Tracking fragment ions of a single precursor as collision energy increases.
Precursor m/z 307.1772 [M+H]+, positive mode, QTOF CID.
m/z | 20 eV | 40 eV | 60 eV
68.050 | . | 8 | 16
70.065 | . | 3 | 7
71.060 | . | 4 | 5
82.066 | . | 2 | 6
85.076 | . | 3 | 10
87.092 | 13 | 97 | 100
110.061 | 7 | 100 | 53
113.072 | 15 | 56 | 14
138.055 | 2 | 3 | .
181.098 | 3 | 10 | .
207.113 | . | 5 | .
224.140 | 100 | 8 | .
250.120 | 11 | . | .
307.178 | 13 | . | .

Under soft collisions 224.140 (C11H18N3O2+) leads; under hard collisions 87.092 (C4H11N2+) leads.
{"formula": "C15H22N4O3", "name": "4-[2-(3,5-dimethyl-1,2-oxazol-4-yl)acetyl]-N-(prop-2-en-1-yl)piperazine-1-carboxamide", "smiles": "C=CCNC(=O)N1CCN(C(=O)Cc2c(C)noc2C)CC1"}
